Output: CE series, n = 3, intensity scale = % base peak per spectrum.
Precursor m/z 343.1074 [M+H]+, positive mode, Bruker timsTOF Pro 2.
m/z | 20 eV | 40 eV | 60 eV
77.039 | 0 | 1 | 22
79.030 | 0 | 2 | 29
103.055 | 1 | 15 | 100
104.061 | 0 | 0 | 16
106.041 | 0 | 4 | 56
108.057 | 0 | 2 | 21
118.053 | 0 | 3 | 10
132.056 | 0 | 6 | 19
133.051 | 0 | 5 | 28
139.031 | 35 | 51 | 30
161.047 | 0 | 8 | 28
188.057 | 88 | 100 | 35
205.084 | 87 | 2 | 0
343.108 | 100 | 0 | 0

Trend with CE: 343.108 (C16H16ClN6O+) dominant early, 103.055 (C8H7+) dominant late.
Question: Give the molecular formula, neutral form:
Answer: C16H15ClN6O
Question: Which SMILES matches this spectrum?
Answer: CC(NC(=O)Nc1cnn(-c2ncccn2)c1)c1ccc(Cl)cc1
Question: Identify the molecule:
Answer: 1-[1-(4-chlorophenyl)ethyl]-3-[1-(pyrimidin-2-yl)-1H-pyrazol-4-yl]urea
